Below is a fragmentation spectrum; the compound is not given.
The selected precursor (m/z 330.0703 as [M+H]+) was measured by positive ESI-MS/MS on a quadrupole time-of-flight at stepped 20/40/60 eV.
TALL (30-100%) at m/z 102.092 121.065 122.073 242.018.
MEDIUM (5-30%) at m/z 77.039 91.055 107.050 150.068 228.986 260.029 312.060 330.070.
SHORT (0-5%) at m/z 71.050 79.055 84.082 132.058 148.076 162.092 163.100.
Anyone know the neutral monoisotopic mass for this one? 329.0627. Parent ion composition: C14H21BrNO3+. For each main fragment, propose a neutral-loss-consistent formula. 260.029 C10H15BrNO2+, 242.018 C10H13BrNO+, 228.986 C9H10BrO2+, 150.068 C9H10O2+, 122.073 C8H10O+, 121.065 C8H9O+, 102.092 C5H12NO+, 91.055 C7H7+. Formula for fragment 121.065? C8H9O+. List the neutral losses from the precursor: C4H8O2 (C4H8O2) to 242.018. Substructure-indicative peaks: 91.055 = benzyl/tropylium; 77.039 = phenyl. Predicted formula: C14H20BrNO3. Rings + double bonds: 5. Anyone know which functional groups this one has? amide; alcohol; methoxy; benzene ring; aryl bromide. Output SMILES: CCCC(=O)N(C)C(CO)c1cc(OC)ccc1Br.
